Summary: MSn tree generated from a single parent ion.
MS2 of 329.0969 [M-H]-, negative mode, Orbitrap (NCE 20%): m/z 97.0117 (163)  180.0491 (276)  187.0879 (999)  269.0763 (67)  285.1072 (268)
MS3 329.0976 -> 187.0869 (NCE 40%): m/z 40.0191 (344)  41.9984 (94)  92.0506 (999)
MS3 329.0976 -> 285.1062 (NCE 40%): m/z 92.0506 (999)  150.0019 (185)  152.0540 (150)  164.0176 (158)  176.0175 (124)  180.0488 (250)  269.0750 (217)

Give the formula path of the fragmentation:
C17H17N2O3S- -(C6H6O2S)-> C11H11N2O-
C17H17N2O3S- -(CO2)-> C16H17N2OS-
1. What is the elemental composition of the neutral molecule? C17H18N2O3S
2. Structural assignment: CN(Cc1ccsc1C(=O)O)C1CCN(c2ccccc2)C1=O
